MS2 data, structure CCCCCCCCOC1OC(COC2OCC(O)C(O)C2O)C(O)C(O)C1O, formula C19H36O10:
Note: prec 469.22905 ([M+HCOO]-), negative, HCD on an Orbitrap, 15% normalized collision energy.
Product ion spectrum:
strong (>30%): 423.22120 [C19H35O10-]
medium (5-30%): 44.99774 [CHO2-] 469.22589
weak (<5%): 291.17941 [C14H27O6-]
